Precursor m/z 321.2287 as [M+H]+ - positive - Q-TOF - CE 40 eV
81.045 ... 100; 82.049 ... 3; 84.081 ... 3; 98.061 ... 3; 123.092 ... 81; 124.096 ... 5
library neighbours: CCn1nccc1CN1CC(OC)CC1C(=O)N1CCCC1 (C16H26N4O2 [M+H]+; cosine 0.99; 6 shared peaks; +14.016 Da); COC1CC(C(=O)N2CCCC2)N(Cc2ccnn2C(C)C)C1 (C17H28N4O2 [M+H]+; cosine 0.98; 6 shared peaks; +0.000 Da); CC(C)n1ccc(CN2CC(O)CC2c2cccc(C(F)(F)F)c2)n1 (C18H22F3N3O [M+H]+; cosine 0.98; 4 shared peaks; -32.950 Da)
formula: C17H28N4O2
fragments: 123.092 C7H11N2+, 98.061 C5H8NO+, 84.081 C5H10N+, 81.045 C4H5N2+
groups: amide; methoxy; tertiary amine; pyrrolidine; pyrazole
smiles: COC1CC(C(=O)N2CCCC2)N(Cc2cnn(C(C)C)c2)C1
